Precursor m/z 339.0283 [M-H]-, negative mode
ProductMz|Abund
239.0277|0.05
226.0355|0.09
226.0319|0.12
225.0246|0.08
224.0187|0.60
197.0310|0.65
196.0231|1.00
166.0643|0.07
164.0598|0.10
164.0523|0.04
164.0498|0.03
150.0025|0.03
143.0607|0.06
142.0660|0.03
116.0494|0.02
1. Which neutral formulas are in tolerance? C14H13FN2O3S2 (+1.2 ppm), C13H12N2O7S (-2.8 ppm), C15H14Cl2N2O3 (-7.6 ppm); 134 CHNOPSFCl formulas within 10 ppm
2. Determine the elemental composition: C14H13FN2O3S2
3. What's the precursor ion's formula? C14H12FN2O3S2-
4. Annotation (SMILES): CNS(=O)(=O)c1ccc2c(c1)N(C(=O)c1sccc1F)CC2
5. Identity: 1-(3-fluorothiophene-2-carbonyl)-N-methyl-2,3-dihydro-1H-indole-6-sulfonamide
6. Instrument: Bruker timsTOF Pro 2
7. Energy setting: 60 eV
8. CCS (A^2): 173.0
